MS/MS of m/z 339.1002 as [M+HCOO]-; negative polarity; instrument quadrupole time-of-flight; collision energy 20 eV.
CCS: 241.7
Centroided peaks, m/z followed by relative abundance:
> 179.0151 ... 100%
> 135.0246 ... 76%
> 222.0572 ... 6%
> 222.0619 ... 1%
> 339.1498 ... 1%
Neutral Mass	294.1016
Precursor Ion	C15H16FN2O6-
Fragments	222.0572 C11H9FNO3-; 179.0151 C9H4FO3-; 135.0246 C8H4FO-
Formula	C14H15FN2O4
Rdbe	8
Groups	ester, urea, benzene ring, furan, aryl fluoride
Smiles	CCNC(=O)NCCOC(=O)c1cc2cc(F)ccc2o1
